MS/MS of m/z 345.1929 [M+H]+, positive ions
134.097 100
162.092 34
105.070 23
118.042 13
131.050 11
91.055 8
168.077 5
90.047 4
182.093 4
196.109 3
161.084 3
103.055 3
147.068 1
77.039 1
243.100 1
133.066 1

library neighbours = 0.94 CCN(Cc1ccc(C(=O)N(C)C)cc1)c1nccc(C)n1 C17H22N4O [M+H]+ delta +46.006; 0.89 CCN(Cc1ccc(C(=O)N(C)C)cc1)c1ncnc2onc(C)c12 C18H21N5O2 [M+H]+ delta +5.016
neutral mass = 344.1848
formula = C18H24N4O3
precursor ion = C18H25N4O3+
fragments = 182.093 C8H12N3O2+, 168.077 C7H10N3O2+, 162.092 C10H12NO+, 134.097 C9H12N+, 131.050 C9H7O+, 118.042 C6H4N3+, 91.055 C7H7+, 90.047 C7H6+
smiles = CCN(Cc1ccc(C(=O)N(C)C)cc1)c1nc(OC)cc(OC)n1
instrument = Bruker timsTOF Pro 2
collision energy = 40 eV
ccs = 182.7
